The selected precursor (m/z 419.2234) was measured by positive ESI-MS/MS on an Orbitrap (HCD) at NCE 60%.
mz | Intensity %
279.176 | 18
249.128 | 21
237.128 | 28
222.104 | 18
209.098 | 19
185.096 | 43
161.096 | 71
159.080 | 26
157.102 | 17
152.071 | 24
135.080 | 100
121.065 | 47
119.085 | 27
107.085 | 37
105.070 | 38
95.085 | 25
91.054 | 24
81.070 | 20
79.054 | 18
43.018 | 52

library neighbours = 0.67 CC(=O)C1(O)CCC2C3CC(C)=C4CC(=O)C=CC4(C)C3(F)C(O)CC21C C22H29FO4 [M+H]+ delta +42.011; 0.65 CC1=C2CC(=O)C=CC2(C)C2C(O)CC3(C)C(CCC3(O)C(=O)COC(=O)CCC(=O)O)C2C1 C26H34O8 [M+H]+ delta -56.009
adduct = [M+H]+
formula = C24H31FO5
precursor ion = C24H32FO5+
rdbe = 9
